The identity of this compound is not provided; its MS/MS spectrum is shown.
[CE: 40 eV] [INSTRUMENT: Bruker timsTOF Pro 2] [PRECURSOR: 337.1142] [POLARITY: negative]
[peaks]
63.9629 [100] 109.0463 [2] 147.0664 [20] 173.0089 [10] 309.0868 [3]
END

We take [M-H]-, so the intact neutral weighs 337.1142 + 1.0073 = 338.1215 Da.
Of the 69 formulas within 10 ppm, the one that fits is C15H19FN4O2S (+0.6 ppm, RDBE 8).
With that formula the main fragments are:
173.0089 C7H6FO2S-, loss of C8H12N4
147.0664 C7H7N4-, loss of C8H11FO2S
63.9629 O2S-, loss of C15H18FN4
Matched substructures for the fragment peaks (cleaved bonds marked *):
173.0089 *S(=O)(=O)Cc1ccc(F)cc1
147.0664 *NCc1nnc(C2CCC2)n1*
Solution: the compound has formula C15H19FN4O2S and SMILES Cn1c(CNS(=O)(=O)Cc2ccc(F)cc2)nnc1C1CCC1.
